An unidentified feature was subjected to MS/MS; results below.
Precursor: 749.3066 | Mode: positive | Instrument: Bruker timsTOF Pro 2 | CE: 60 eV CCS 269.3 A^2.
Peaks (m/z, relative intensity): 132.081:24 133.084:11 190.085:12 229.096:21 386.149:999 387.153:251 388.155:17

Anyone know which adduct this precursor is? [2M+Na]+. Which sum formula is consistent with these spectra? C21H21N3O3. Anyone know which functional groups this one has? amide, carbamate, benzene ring, indole. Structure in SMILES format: Cc1ccc2[nH]c(C(=O)NC(C)c3cccc(N4CCOC4=O)c3)cc2c1. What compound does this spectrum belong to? 5-methyl-N-{1-[3-(2-oxo-1,3-oxazolidin-3-yl)phenyl]ethyl}-1H-indole-2-carboxamide.
